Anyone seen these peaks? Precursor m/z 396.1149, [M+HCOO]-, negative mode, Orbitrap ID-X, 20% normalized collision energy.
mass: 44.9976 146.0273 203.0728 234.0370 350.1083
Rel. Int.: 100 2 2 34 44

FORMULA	C15H18FN5O2S
FRAGMENTS	350.1083 C15H17FN5O2S-
SMILES	COCCNC(=O)CSc1nnc2n1CCN2c1ccc(F)cc1
